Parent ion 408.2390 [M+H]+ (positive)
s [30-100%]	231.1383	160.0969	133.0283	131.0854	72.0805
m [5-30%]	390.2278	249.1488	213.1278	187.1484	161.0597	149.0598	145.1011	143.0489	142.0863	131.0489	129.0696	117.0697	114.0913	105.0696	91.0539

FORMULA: C22H33NO6
FRAGMENTS: 231.1383 C15H19O2+; 160.0969 C7H14NO3+; 72.0805 C4H10N+
DIAGNOSTIC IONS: 72.0805 = valine immonium
SMILES: CC(=O)NC(C(=O)OC1CCC(C)(C)C2CC=C3C(=O)OCC3(O)C12C)C(C)C
NAME: Berkedrimane B
REPORTED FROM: Penicillium solitum
INSTRUMENT: Orbitrap ID-X
COLLISION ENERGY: stepped or merged NCE 15/20/60
